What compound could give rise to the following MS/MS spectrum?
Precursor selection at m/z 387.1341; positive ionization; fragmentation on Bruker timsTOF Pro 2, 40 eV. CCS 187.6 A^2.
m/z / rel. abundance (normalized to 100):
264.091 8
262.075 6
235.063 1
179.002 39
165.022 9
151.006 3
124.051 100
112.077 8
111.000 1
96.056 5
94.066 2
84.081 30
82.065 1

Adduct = [M+H]+
Formula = C18H19ClN6O2
Smiles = c1cn(C)nc1NC(=O)N1CCCC(c2nc(-c3ccc(Cl)cc3)no2)C1
